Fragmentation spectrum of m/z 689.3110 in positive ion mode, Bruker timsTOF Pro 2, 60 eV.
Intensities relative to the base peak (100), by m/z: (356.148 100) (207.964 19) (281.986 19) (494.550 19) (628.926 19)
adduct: [2M+Na]+
neutral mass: 333.1601
formula: C16H20FN5O2
